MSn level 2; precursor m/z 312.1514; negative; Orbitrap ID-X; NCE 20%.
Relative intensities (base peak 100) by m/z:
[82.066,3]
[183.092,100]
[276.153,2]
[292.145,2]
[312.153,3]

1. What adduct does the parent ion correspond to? [M-H]-
2. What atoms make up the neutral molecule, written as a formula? C18H20FN3O
3. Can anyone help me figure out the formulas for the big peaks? 183.092 C12H11N2-, 82.066 C5H8N-
4. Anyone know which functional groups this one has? urea, benzene ring, pyridine
5. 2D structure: Cc1cc(NC(=O)NC2CC(C)(F)C2)ccc1-c1ccncc1
